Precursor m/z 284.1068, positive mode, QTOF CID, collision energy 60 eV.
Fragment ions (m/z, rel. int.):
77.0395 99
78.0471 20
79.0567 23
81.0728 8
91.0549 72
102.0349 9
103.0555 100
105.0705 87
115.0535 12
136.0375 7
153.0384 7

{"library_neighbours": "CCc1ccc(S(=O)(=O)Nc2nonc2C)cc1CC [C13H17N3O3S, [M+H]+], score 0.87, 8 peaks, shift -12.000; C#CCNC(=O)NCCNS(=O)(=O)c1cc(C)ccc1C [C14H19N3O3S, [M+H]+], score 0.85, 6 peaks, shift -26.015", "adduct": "[M+NH4]+", "formula": "C12H14N2O3S", "diagnostic_ions": "77.0395 = phenyl", "groups": "sulfone, benzene ring", "name": "3-[(3,4-dimethylbenzenesulfonyl)methyl]-4-methyl-1,2,5-oxadiazole", "smiles": "Cc1ccc(S(=O)(=O)Cc2nonc2C)cc1C"}
